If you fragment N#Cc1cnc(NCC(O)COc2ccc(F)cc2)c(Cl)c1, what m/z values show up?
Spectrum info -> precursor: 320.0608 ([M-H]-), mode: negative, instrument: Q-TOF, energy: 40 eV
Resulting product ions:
ProductMz	I(rel)	Annotation
111.0254	1.00	C6H4FO-
115.0301	0.08	C7H3N2-
142.0416	0.07	C8H4N3-
91.0193	0.07	C6H3O-
91.0305	0.02	C5H3N2-
